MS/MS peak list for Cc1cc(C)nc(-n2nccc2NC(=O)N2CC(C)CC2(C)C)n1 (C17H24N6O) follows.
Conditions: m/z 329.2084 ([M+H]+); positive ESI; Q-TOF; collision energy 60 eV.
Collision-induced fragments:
tall:
98.097; 107.061; 123.080
medium:
96.069; 190.110; 160.088; 97.102; 173.083; 216.089; 135.092; 67.030; 69.071; 98.061; 80.050; 122.084
Ion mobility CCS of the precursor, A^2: 181.1
